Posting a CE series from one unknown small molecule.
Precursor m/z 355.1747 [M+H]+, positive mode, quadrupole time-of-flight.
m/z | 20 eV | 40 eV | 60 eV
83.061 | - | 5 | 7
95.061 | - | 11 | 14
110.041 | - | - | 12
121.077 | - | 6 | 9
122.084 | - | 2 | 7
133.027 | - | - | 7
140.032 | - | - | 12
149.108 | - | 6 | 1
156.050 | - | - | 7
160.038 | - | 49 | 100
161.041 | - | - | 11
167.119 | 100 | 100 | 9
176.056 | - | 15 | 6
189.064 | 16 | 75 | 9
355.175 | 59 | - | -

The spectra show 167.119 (C9H15N2O+) as the strongest signal at low energy, with 160.038 (C7H5F3N+) taking its place at high energy.
Q: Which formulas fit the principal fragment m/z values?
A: 189.064 C8H8F3N2+; 176.056 C7H7F3N2+; 167.119 C9H15N2O+; 160.038 C7H5F3N+
Q: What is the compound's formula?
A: C17H21F3N4O
Q: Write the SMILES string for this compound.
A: Cn1nccc1C1OCCCC1CNCc1ccnc(C(F)(F)F)c1
